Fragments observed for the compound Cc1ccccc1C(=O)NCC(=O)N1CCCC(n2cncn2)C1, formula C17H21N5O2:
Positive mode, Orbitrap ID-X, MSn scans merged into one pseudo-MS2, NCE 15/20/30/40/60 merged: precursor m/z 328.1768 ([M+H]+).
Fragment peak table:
	84.0807 : 999
	153.1134 : 641
	56.0494 : 327
	119.0490 : 321
	91.0540 : 182
	55.0542 : 114
	176.0707 : 70
	65.0385 : 62
